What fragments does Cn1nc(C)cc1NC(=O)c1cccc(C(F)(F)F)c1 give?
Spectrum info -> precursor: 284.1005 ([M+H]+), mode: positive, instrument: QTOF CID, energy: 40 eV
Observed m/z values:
113.0714 6
145.0265 64 C7H4F3+
173.0217 100 C8H4F3O+
CCS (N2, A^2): 166.7
